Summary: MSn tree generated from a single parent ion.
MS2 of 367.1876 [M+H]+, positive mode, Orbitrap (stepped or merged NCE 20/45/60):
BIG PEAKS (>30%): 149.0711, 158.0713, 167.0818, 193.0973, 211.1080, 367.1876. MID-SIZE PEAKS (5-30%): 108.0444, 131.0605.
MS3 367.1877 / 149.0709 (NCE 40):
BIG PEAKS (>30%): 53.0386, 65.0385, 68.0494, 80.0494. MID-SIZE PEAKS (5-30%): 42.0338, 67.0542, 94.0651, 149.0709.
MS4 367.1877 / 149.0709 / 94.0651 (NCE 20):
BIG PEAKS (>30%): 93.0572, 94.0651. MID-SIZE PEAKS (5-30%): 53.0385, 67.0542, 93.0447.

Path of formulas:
C19H23N6O2+, minus C11H14N4O gives C8H9N2O+, minus C2HNO gives C6H8N+
- What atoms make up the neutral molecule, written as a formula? C19H22N6O2
- Resolved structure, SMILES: c12c(c(C(=O)NCc3cccnc3-n3ccnc3)nn1C)CC(C)OC2C
